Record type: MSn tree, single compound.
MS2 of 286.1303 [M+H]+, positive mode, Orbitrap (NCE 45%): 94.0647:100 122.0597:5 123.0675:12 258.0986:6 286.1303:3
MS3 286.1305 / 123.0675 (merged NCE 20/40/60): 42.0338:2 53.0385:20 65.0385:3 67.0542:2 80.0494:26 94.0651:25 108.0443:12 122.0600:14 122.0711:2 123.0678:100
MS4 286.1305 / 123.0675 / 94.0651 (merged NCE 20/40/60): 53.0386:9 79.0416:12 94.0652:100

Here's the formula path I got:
C14H16N5O2+, minus C9H9NO2 gives C5H7N4+
formula: C14H15N5O2
smiles: CCn1ncc2ncn(Cc3ccn(C)c(=O)c3)c(=O)c21
